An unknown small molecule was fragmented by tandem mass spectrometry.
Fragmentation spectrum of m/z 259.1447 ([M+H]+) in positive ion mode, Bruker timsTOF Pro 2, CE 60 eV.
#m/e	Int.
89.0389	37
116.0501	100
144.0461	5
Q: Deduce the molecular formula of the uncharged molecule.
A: C15H18N2O2
Q: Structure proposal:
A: COCC1CCCN1C(=O)c1cccc2cc[nH]c12
